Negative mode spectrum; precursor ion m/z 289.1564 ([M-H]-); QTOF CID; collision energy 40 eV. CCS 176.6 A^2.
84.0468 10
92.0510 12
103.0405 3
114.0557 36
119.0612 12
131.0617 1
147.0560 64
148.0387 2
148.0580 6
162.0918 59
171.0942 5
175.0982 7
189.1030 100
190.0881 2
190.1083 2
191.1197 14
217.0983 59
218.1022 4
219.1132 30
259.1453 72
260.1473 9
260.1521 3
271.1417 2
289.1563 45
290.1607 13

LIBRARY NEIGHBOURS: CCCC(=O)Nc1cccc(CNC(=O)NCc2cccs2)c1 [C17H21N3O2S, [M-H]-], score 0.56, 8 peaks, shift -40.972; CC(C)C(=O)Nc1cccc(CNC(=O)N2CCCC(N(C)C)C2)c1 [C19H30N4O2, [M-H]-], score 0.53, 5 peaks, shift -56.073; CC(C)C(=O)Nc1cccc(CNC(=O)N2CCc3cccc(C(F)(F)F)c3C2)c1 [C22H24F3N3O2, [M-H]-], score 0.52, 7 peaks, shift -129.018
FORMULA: C16H22N2O3
FRAGMENTS: 259.1453 C15H19N2O2-; 217.0983 C12H13N2O2-; 189.1030 C11H13N2O-; 162.0918 C10H12NO-; 147.0560 C8H7N2O-
RDBE: 7
NAME: N-{[3-(2-methylpropanamido)phenyl]methyl}oxolane-3-carboxamide
SMILES: CC(C)C(=O)Nc1cccc(CNC(=O)C2CCOC2)c1
